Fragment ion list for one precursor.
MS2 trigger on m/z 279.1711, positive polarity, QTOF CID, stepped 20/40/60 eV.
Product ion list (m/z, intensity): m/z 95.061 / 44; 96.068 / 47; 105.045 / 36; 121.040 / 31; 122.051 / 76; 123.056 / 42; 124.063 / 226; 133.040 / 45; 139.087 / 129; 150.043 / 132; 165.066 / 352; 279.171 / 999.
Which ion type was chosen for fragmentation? [M+H]+
What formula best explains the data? C15H22N2O3
SMILES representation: CCC1OCCCC1C(=O)Nc1ccc(OC)nc1C
